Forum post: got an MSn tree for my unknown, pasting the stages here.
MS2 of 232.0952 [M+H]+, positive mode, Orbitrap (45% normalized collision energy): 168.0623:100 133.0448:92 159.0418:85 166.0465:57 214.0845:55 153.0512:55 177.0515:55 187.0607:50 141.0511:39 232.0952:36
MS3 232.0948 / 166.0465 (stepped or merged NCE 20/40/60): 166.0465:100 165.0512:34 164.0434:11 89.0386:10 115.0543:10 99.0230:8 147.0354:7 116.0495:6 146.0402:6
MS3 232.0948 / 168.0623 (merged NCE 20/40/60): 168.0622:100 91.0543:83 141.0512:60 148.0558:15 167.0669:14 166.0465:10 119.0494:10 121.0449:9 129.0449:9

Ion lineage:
C11H13F3NO+, minus C2H7FO gives C9H6F2N+
C11H13F3NO+, minus C2H5FO gives C9H8F2N+
1. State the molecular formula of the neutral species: C11H12F3NO
2. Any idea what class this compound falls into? Oxazinanes / Morpholines
3. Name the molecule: Flumexadol
4. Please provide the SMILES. FC(F)(F)c1cccc(C2CNCCO2)c1
